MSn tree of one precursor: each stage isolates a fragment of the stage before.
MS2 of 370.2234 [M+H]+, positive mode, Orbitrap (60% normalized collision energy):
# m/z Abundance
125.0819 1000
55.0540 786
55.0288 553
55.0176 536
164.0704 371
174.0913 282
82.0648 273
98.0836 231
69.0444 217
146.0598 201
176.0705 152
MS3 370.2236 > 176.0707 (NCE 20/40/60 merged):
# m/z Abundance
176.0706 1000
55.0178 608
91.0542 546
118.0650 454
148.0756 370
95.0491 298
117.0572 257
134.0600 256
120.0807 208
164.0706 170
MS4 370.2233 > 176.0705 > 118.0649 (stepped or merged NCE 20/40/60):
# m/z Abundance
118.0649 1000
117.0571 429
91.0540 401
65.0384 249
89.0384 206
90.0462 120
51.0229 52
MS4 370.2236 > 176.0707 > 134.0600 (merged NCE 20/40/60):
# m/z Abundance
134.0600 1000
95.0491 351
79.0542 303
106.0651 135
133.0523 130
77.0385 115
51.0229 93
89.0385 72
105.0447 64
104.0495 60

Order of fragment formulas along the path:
C20H28N5O2+ -(C10H18N4)-> C10H10NO2+ -(C2H2O2)-> C8H8N+
C20H28N5O2+ -(C10H18N4)-> C10H10NO2+ -(C2H2O)-> C8H8NO+
Question: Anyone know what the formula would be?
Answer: C20H27N5O2
Question: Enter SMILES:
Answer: O=C1CCc2cc(OCCCCc3nnnn3C3CCCCC3)ccc2N1
Question: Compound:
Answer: cilostazol
